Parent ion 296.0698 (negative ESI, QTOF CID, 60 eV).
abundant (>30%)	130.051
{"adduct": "[M-H]-", "formula": "C14H16ClNO4", "fragments": "130.051 C5H8NO3-", "smiles": "O=C(O)C1CN(C(=O)CCc2ccccc2Cl)CCO1"}
